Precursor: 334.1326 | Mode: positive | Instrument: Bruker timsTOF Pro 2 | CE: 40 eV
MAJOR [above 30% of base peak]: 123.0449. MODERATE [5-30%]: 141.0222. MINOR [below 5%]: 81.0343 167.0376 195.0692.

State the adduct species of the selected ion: [M+H]+
Based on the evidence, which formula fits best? C17H20ClN3O2
What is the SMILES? Cc1cc(C(=O)NC2CCN(c3ccc(Cl)cn3)CC2)c(C)o1
